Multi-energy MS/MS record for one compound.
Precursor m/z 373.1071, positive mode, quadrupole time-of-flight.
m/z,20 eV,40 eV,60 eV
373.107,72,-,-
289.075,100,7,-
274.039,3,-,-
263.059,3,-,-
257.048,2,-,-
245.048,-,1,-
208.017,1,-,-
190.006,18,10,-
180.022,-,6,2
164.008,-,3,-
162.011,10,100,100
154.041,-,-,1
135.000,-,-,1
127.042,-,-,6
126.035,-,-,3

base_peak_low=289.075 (C15H14ClN2O2+); base_peak_high=162.011 (C9H5ClN+)
Name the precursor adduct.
[M+H]+
Major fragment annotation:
289.075 C15H14ClN2O2+, 190.006 C10H5ClNO+, 162.011 C9H5ClN+
What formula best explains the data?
C18H17ClN4O3
Structure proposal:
COC1CC(c2nnc(C)o2)N(C(=O)c2ccc3ccc(Cl)cc3n2)C1
Putative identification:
7-chloro-2-[(2R,4S)-4-methoxy-2-(5-methyl-1,3,4-oxadiazol-2-yl)pyrrolidine-1-carbonyl]quinoline
